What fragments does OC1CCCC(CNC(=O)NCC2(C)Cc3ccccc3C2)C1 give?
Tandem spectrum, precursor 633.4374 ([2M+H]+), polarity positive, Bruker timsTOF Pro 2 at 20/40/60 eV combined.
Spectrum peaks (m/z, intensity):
317.2232: 1.00 | 299.2127: 0.46 | 162.1287: 0.06 | 145.1023: 0.03 | 130.1234: 0.03 | 112.1128: 0.12 | 95.0863: 0.05
CCS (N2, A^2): 255.3
